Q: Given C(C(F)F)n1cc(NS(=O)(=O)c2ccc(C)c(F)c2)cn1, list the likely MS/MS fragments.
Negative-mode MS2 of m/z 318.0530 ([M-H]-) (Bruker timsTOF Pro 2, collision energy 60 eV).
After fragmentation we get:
173.0075	15	C7H6FO2S-
125.0404	6
109.0456	100	C7H6F-
89.0394	32	C7H5-
